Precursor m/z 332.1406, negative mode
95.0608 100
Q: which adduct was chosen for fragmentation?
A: [M-H]-
Q: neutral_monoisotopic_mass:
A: 333.1477
Q: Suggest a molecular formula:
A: C20H19N3O2
Q: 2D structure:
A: Cc1cccc(C(=O)Nc2ccc(C(=O)n3nc(C)cc3C)cc2)c1
Q: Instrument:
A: Orbitrap ID-X
Q: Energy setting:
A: NCE 60%
